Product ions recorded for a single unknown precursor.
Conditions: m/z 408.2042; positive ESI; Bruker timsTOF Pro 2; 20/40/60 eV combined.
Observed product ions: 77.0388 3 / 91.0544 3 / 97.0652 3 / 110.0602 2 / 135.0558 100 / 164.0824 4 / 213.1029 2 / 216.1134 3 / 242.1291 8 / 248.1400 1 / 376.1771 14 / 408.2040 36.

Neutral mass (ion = [M+H]+): 408.2042 - 1.0073 = 407.1969 Da.
86 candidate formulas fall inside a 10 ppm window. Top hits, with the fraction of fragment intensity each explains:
C19H26FN5O4 +0.1 ppm, 100%
C20H30N3O4P -1.2 ppm, 100%
C22H25N5O3 +2.9 ppm, 100%
Coverage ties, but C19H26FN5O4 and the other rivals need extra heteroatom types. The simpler C22H25N5O3 is right (+2.9 ppm; RDBE 13).
Fragment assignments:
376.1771 C21H22N5O2+, loss of methanol (CH4O)
242.1291 C14H16N3O+, loss of C8H10N2O2
164.0824 C8H10N3O+, loss of C14H16N2O2
135.0558 C7H7N2O+, loss of C15H19N3O2
91.0544 C7H7+, loss of C15H19N5O3; benzyl/tropylium
77.0388 C6H5+, loss of C16H21N5O3; phenyl
Here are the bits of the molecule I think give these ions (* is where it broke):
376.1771 *C1(c2nc(Cc3ccccc3)no2)CCN(C(=O)c2n[nH]c3c2CCC3)CC1
242.1291 *N1CCC(*)(c2nc(Cc3ccccc3)no2)CC1
135.0558 *C(=O)c1n[nH]c2c1CCC2
91.0544 *Cc1ccccc1
Annotation: c1(C(=O)N2CCC(OC)(c3nc(Cc4ccccc4)no3)CC2)n[nH]c2c1CCC2, C22H25N5O3
